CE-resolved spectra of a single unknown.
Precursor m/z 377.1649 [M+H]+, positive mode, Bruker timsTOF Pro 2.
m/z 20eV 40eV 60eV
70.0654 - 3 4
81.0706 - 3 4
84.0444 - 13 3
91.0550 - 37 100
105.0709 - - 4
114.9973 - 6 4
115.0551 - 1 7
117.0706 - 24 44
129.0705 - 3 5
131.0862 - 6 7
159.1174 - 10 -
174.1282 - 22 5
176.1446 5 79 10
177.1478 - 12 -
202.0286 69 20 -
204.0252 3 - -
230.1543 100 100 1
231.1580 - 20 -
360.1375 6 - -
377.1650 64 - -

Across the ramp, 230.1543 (C15H20NO+) is the base peak at the low end and 91.0550 (C7H7+) at the high end.
FRAGMENTS	230.1543 C15H20NO+; 176.1446 C12H18N+; 174.1282 C12H16N+; 159.1174 C12H15+; 117.0706 C9H9+; 91.0550 C7H7+; 84.0444 C4H6NO+
FORMULA	C18H24N4O3S
SMILES	NS(=O)(=O)c1cnn(CCC(=O)N2CCCC2CCc2ccccc2)c1
